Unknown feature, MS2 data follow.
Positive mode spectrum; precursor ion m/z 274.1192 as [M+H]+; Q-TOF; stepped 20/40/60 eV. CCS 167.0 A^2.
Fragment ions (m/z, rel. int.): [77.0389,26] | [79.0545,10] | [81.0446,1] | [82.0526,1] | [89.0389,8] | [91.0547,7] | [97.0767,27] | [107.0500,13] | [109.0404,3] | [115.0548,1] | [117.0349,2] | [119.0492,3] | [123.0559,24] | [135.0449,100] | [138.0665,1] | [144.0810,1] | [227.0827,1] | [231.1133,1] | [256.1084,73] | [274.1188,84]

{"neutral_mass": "273.1113", "precursor_ion": "C14H16N3O3+", "fragments": "256.1084 C14H14N3O2+; 135.0449 C8H7O2+; 123.0559 C6H7N2O+; 107.0500 C7H7O+; 97.0767 C5H9N2+; 89.0389 C7H5+; 79.0545 C6H7+; 77.0389 C6H5+", "neutral_losses": "H2O (water) to 256.1084", "diagnostic_ions": "91.0547 = benzyl/tropylium, 77.0389 = phenyl", "formula": "C14H15N3O3", "rdbe": "9", "groups": "carboxylic acid; amide; benzene ring; pyrazole", "smiles": "O=C(O)c1cccc(CNC(=O)c2cc(C)nn2C)c1"}
